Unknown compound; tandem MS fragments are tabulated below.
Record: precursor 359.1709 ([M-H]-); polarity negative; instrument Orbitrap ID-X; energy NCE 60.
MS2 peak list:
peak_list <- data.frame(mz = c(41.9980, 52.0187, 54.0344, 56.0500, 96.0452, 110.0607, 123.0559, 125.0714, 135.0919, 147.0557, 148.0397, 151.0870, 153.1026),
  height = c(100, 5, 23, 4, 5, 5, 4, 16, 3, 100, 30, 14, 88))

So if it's [M-H]-, the molecule itself is 359.1709 + 1.0073 = 360.1782 Da.
5 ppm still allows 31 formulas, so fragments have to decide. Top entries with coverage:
C11H21FN10O3 -0.1 ppm, 100%
C14H20N10O2 +3.1 ppm, 100%
C18H24N4O4 -4.4 ppm, 100%
Same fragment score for C18H24N4O4 and C14H20N10O2; reported formula C18H24N4O4 (error -4.4 ppm, RDBE 9).
Formulas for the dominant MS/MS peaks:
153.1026 C8H13N2O-, loss of C10H10N2O3
151.0870 C8H11N2O-, loss of C10H12N2O3
148.0397 C8H6NO2-, loss of C10H17N3O2
147.0557 C8H7N2O-, loss of C10H16N2O3
125.0714 C6H9N2O-, loss of C12H14N2O3
96.0452 C5H6NO-, loss of C13H17N3O3
54.0344 C3H4N-, loss of C15H19N3O4
52.0187 C3H2N-, loss of C15H21N3O4
41.9980 CNO-, loss of C17H23N3O3; cyanate
Everything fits C(=O)(NCc1cccc(OCC(N)=O)c1)N1CCCC1C(=O)NC1CC1, a C18H24N4O4 molecule.
